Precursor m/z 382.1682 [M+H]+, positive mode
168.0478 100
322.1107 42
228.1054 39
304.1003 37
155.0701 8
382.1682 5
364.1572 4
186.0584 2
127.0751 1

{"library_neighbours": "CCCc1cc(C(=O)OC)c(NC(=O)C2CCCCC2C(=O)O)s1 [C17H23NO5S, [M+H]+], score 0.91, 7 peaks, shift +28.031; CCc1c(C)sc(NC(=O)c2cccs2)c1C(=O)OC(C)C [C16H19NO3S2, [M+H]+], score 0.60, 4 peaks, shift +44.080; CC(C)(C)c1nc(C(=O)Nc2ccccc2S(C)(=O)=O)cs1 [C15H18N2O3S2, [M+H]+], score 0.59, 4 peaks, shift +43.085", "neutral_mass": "381.1610", "formula": "C19H27NO5S", "fragments": "322.1107 C16H20NO4S+; 304.1003 C16H18NO3S+; 228.1054 C11H18NO2S+; 168.0478 C8H10NOS+; 155.0701 C8H11O3+", "rdbe": "7", "smiles": "CCc1c(C)sc(NC(=O)C2CCCCC2C(=O)O)c1C(=O)OC(C)C", "instrument": "Orbitrap ID-X", "collision_energy": "NCE 15%"}
